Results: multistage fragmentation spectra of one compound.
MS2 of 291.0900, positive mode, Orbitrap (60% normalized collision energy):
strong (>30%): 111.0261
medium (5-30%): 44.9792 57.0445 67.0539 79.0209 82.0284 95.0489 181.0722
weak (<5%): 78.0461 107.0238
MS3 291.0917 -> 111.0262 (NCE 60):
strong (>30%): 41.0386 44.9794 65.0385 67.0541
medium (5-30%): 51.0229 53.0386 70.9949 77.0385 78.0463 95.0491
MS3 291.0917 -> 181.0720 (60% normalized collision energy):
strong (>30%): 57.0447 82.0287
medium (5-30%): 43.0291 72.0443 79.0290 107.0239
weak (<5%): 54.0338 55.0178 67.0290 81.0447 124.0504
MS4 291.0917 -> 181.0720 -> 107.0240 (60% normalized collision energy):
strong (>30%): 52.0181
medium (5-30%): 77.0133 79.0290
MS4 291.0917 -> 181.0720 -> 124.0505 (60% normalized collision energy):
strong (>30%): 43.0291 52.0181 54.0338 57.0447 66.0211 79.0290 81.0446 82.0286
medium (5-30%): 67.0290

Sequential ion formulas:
C13H15N4O2S+ -(C7H8N4O2)-> C6H7S+
C13H15N4O2S+ -(C6H6S)-> C7H9N4O2+ -(C2H6N2O)-> C5H3N2O+
C13H15N4O2S+ -(C6H6S)-> C7H9N4O2+ -(C2H3NO)-> C5H6N3O+
Question: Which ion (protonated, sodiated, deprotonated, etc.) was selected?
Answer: [M+H]+
Question: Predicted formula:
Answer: C13H14N4O2S
Question: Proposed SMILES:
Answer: CC(Nc1c(C#N)c(=O)n(C)c(=O)n1C)c1ccsc1
